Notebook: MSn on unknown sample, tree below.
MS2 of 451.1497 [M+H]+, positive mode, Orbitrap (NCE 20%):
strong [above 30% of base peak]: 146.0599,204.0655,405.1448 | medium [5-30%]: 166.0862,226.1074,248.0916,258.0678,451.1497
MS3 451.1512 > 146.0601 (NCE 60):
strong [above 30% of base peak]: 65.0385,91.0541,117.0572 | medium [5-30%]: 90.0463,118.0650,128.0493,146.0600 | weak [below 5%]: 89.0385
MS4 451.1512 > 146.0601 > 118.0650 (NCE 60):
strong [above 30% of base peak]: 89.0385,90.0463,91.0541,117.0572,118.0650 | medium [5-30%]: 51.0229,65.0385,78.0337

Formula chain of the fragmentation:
C24H23N2O7+ -(C15H15NO6)-> C9H8NO+ -(CO)-> C8H8N+
Composition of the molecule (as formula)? C24H22N2O7
Chemical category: Indoles and derivatives / Tryptamines and derivatives
Candidate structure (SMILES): c1c(O)ccc2[nH]cc(CC(NC(=O)C(C)Oc3ccc4c(C)cc(=O)oc4c3)C(=O)O)c12
